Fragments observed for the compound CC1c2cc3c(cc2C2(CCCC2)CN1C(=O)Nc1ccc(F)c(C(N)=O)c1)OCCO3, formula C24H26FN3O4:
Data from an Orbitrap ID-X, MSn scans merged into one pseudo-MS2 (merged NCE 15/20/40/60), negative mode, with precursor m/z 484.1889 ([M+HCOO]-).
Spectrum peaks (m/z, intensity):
#Product m/z | Height
41.9983 | 0.39
44.9977 | 0.04
103.0300 | 0.04
136.0202 | 0.17
153.0467 | 0.22
159.0197 | 0.20
179.0261 | 0.33
214.0871 | 0.02
215.0948 | 0.08
216.1027 | 0.08
230.1182 | 0.07
242.1183 | 0.07
256.1340 | 0.02
438.1836 | 1.00
